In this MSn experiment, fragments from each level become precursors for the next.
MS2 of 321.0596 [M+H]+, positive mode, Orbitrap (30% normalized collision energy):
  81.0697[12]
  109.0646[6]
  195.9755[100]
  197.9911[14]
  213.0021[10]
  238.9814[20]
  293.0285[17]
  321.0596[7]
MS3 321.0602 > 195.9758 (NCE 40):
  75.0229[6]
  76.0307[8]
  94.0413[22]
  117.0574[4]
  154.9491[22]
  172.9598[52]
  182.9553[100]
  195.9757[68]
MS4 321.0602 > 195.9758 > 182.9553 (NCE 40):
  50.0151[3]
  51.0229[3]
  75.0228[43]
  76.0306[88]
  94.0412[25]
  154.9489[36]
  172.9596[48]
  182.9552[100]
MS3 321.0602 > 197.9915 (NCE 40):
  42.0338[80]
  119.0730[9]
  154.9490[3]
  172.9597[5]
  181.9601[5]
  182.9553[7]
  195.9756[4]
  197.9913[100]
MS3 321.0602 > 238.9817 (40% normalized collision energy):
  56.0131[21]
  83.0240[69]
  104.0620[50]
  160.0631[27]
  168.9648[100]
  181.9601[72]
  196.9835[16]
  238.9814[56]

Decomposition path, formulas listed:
C15H18BrN2O+ -(C7H11NO)-> C8H7BrN+
C15H18BrN2O+ -(C7H9NO)-> C8H9BrN+
C15H18BrN2O+ -(C6H10)-> C9H8BrN2O+
1. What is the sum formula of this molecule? C15H17BrN2O
2. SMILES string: CC(=NNC(=O)C1CC12CCC2)c1ccc(Br)cc1
